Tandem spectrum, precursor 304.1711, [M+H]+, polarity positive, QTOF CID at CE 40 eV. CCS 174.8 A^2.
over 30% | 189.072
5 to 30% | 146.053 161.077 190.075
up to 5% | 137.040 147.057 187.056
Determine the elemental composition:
C18H22FNO2
Functional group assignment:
alcohol; tertiary amine; benzene ring; pyrrolidine; furan; aryl fluoride
Inferred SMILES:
C1C(CO)C(C)CN1Cc1ccc(-c2ccc(F)cc2C)o1
